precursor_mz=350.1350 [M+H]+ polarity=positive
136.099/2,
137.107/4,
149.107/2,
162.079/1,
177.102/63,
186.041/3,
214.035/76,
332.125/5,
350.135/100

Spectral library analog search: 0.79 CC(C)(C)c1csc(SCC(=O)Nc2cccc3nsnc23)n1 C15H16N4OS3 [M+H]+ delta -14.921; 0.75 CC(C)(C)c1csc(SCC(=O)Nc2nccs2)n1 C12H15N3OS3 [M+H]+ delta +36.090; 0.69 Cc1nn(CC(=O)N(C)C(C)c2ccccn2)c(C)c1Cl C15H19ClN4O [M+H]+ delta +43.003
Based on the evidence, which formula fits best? C17H23N3OS2
Structure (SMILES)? CN(C)c1ccc(NC(=O)CSc2nc(C(C)(C)C)cs2)cc1
Which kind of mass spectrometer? Orbitrap ID-X
CE: NCE 20
